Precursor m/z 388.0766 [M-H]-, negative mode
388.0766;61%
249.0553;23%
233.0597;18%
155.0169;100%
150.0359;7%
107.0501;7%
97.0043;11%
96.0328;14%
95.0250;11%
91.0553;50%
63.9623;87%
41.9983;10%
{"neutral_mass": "389.0846", "formula": "C18H16FN3O4S", "fragments": "155.0169 C7H7O2S-; 150.0359 C8H5FNO-; 96.0328 C4H4N2O-; 95.0250 C4H3N2O-; 91.0553 C7H7-; 63.9623 O2S-; 41.9983 CNO-", "diagnostic_ions": "41.9983 = cyanate", "rdbe": "12", "smiles": "Cc1ccc(S(=O)(=O)n2ccn(CC(=O)Nc3cccc(F)c3)c2=O)cc1", "instrument": "Orbitrap ID-X, MSn scans merged into one pseudo-MS2", "collision_energy": "NCE 20/30/40/60 merged"}
